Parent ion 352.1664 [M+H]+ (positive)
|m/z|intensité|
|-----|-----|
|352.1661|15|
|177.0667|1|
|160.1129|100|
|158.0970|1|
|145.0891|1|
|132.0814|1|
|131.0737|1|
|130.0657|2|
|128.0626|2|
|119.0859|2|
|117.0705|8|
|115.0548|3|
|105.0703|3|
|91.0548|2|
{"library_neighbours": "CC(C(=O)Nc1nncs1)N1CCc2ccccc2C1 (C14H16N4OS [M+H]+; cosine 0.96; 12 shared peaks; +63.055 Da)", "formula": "C20H21N3O3", "precursor_ion": "C20H22N3O3+", "fragments": "160.1129 C11H14N+, 117.0705 C9H9+, 115.0548 C9H7+", "rdbe": "12", "smiles": "CC(C(=O)Nc1cccc2c1OCC(=O)N2)N1CCc2ccccc2C1", "instrument": "Bruker timsTOF Pro 2", "collision_energy": "20/40/60 eV combined", "ccs": "190.4"}
